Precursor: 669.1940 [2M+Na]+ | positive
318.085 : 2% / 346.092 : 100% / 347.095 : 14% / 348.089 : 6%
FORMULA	C11H16F3N5OS
PRECURSOR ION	C22H32F6N10NaO2S2+
INSTRUMENT	Bruker timsTOF Pro 2
COLLISION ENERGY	20 eV
CCS	243.0
